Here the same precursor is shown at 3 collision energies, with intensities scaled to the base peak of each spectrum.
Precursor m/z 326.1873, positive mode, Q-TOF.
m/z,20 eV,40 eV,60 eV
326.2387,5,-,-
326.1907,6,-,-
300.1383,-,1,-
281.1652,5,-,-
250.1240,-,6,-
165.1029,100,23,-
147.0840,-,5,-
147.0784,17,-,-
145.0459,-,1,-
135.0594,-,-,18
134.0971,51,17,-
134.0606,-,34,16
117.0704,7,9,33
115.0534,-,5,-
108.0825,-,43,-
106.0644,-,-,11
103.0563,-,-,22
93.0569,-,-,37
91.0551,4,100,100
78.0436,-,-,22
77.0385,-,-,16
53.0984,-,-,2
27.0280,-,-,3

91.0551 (C7H7+) becomes the base peak at high energy, while 165.1029 (C9H13N2O+) holds that role at low energy.
{"adduct": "[M+H]+", "fragments": "165.1029 C9H13N2O+; 134.0971 C9H12N+; 134.0606 C8H8NO+; 117.0704 C9H9+; 108.0825 C7H10N+; 106.0644 C7H8N+; 103.0563 C8H7+; 91.0551 C7H7+", "formula": "C19H23N3O2", "name": "4-[(2R)-2-amino-4-phenylbutanamido]-N,3-dimethylbenzamide", "smiles": "c1c(C(=O)NC)ccc(NC(=O)C(N)CCc2ccccc2)c1C"}
